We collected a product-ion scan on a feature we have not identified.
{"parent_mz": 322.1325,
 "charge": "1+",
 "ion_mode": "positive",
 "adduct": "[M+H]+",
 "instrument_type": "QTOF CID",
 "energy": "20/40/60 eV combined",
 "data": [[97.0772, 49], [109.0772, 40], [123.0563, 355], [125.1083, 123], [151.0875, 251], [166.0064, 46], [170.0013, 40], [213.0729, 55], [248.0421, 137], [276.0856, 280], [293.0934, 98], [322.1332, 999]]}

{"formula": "C16H20ClN3O2", "smiles": "CCOc1c(Cl)cccc1NC(=O)c1c(C)nn(CC)c1C", "name": "N-(3-chloro-2-ethoxyphenyl)-1-ethyl-3,5-dimethyl-1H-pyrazole-4-carboxamide"}
